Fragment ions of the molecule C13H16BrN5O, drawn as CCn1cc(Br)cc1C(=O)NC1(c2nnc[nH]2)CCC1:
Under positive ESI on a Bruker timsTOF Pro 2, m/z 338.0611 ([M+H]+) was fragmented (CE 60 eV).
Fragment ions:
92.9340: 19 / 93.0579: 44 C6H7N+ / 107.0483: 22 C7H7O+ / 116.9341: 22 / 122.0717: 38 C6H8N3+ / 143.9446: 100 C4H3BrN+ / 171.9394: 74 C5H3BrNO+ / 199.9709: 51 C7H7BrNO+
CCS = 174.3
